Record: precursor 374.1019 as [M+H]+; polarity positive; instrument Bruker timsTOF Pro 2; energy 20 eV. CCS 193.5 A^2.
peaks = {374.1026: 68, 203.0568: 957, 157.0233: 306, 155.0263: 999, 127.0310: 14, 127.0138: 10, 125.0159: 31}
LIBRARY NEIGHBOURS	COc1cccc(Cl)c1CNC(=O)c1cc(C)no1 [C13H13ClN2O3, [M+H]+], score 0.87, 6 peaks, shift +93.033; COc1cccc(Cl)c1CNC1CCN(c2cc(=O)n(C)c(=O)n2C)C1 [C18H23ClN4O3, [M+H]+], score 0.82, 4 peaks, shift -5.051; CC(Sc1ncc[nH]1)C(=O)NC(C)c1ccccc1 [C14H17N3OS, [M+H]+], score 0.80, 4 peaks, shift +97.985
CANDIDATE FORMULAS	C17H16ClN5O3 (+1.2 ppm), C9H17ClF5N5O3 (+1.6 ppm), C17H16ClF4N3 (-6.1 ppm), C9H21FN7O2PS2 (+7.1 ppm), C15H15ClF3N5O (+7.8 ppm); 119 CHNOPSFCl formulas within 10 ppm
FORMULA	C17H16ClN5O3
DIAGNOSTIC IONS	125.0159 = chlorobenzyl
SMILES	COc1ccc(Cl)cc1CNC(=O)c1cnn(-c2ccc(=O)[nH]n2)c1C
